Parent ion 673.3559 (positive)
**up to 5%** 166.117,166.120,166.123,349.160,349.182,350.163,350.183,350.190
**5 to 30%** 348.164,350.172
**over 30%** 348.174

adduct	[2M+Na]+
formula	C16H27N3O2S
fragments	166.123 C10H16NO+; 166.120 C8H17NNaO+
smiles	Cc1csc(CCCNC(=O)N(C)CC2CCCCC2O)n1
instrument	Bruker timsTOF Pro 2
collision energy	40 eV
ccs	253.0
